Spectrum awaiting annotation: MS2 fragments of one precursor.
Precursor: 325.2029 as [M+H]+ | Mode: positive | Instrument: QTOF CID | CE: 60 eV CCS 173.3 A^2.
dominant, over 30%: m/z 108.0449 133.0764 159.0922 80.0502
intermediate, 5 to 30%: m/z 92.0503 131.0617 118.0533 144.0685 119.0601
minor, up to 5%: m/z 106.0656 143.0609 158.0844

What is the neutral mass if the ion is [M+H]+? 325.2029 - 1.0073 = 324.1956 Da.
Of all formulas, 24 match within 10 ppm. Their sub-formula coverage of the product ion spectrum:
C16H25FN4O2 -1.6 ppm, 99%
C19H24N4O +1.9 ppm, 97%
C17H29N2O2P -3.2 ppm, 96%
C16H28N4OS -8.5 ppm, 96%
Coverage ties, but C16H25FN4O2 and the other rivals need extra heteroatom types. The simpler C19H24N4O is right (+1.9 ppm; RDBE 10).
Explained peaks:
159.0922 C10H11N2+, loss of C9H14N2O
133.0764 C8H9N2+, loss of C11H16N2O
108.0449 C6H6NO+, loss of C13H19N3
92.0503 C6H6N+, loss of C13H19N3O
80.0502 C5H6N+, loss of C14H19N3O
Conclusion: [1-(1-methyl-1H-1,3-benzodiazol-2-yl)ethyl]({[6-(propan-2-yloxy)pyridin-3-yl]methyl})amine, C19H24N4O, CC(C)Oc1ccc(CNC(C)c2nc3ccccc3n2C)cn1.
